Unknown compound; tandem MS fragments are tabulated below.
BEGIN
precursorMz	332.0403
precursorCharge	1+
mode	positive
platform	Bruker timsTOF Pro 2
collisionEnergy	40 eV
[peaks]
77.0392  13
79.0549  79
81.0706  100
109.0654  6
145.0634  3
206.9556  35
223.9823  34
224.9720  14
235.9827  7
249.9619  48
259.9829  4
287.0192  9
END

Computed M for [M+H]+: 332.0403 - 1.0073 = 331.0330
The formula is C15H14BrN3O (+3.0 ppm, RDBE 10).
Annotated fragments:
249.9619 C9H5BrN3O+, loss of C6H10
223.9823 C8H7BrN3+, loss of C7H8O
206.9556 C8H4BrN2+, loss of C7H11NO
81.0706 C6H9+, loss of C9H6BrN3O
79.0549 C6H7+, loss of C9H8BrN3O
Confirmed: C=C1CC(C)(C(=O)Nc2ccc3cc(Br)cnc3n2)C1 (C15H14BrN3O).
